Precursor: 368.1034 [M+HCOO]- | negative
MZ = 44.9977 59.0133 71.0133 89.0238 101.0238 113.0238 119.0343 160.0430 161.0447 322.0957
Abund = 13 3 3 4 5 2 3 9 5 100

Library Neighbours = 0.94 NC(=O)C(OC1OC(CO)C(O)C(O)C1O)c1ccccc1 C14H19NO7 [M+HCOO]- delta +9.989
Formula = C12H21NO7S
Fragments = 322.0957 C12H20NO7S-; 160.0430 C6H10NO2S-; 44.9977 CHO2-
Class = Lipids and lipid-like molecules / Fatty Acyls
Smiles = CSC=CC(=O)NCCOC1OC(CO)C(O)C(O)C1O
Name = Entadamide-a-beta-d-glucopyranoside
Main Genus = Entada
Instrument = Orbitrap ID-X
Collision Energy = 20% (normalized)
